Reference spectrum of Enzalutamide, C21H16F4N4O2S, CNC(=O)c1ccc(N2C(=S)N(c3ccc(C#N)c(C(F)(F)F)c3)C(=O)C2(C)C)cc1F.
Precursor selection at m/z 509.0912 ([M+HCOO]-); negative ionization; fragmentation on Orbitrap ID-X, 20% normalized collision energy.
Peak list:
44.9978 <1000>
184.0234 <29>
196.0772 <61>
237.1035 <194>
253.0576 <27>
336.0749 <651>
364.1064 <145>
406.0623 <37>
424.0730 <345>
463.0841 <246>
465.0978 <35>
